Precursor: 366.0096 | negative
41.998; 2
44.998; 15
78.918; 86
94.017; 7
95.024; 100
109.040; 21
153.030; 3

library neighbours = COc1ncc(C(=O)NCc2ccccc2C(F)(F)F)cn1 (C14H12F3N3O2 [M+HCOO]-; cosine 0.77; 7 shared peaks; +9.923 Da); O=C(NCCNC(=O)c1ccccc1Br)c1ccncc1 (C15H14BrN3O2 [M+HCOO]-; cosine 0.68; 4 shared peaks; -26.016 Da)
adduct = [M+HCOO]-
neutral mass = 321.0113
formula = C13H12BrN3O2
diagnostic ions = 78.918 = bromide; 41.998 = cyanate
rdbe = 9
groups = amide, methoxy, benzene ring, pyrimidine, aryl bromide
name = N-[(3-BROMOPHENYL)METHYL]-2-METHOXYPYRIMIDINE-5-CARBOXAMIDE
smiles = COc1ncc(C(=O)NCc2cccc(Br)c2)cn1
instrument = Orbitrap ID-X
collision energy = 60% (normalized)
